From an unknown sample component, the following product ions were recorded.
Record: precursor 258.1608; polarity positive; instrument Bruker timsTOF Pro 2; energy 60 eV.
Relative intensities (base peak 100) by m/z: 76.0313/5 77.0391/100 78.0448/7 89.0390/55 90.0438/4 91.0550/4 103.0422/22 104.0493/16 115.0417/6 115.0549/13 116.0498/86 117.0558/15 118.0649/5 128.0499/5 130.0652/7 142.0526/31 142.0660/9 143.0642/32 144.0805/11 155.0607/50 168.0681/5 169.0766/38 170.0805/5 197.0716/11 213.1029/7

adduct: [M+H-H2O]+
neutral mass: 275.1634
precursor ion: C15H20N3O+
fragments: 197.0716 C12H9N2O+, 144.0805 C10H10N+, 130.0652 C9H8N+, 116.0498 C8H6N+, 115.0549 C9H7+, 104.0493 C7H6N+, 89.0390 C7H5+, 77.0391 C6H5+
formula: C15H21N3O2
smiles: C(CC)c1noc(CNC(C)(CO)c2ccccc2)n1
name: 2-phenyl-2-{[(3-propyl-1,2,4-oxadiazol-5-yl)methyl]amino}propan-1-ol
